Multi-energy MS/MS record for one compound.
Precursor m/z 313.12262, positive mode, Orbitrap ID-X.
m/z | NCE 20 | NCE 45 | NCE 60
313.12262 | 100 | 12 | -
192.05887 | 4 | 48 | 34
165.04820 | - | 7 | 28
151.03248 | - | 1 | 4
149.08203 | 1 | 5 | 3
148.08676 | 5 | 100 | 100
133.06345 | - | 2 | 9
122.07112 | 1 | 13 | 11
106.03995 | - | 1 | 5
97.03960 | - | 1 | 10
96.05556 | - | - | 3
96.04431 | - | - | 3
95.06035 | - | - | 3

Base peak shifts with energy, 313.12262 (C15H17N6S+) first, then 148.08676 (C8H10N3+) at the top of the ramp.
Precursor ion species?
[M+H]+
Which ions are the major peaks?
192.05887 C9H10N3S+, 148.08676 C8H10N3+, 122.07112 C6H8N3+
Deduce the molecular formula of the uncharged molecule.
C15H16N6S
Structure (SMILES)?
Cc1csc2c(N3CCN(c4ncccn4)CC3)ncnc12
